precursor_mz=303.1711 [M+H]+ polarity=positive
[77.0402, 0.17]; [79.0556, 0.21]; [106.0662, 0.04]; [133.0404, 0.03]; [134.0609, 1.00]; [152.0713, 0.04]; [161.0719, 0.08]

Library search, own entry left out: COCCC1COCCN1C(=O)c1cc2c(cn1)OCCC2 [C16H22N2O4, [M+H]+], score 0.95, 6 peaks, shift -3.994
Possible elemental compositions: C17H22N2O3 (+2.6 ppm), C15H24F2N2S (+3.3 ppm), C13H26F3O2P (+5.2 ppm); 21 CHNOPSFCl formulas within 10 ppm
Which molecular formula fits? C17H22N2O3
Annotated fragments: 161.0719 C9H9N2O+, 152.0713 C8H10NO2+, 134.0609 C8H8NO+, 133.0404 C7H5N2O+, 106.0662 C7H8N+, 79.0556 C6H7+, 77.0402 C6H5+
Name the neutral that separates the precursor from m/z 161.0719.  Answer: C8H14O2
Q: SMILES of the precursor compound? O=C(c1cc2c(cn1)OCCC2)N1CCOCC2(CCC2)C1
Q: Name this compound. 9-{2H,3H,4H-pyrano[2,3-c]pyridine-6-carbonyl}-6-oxa-9-azaspiro[3.6]decane
Instrument: Bruker timsTOF Pro 2
Which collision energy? 60 eV
CCS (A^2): 171.9
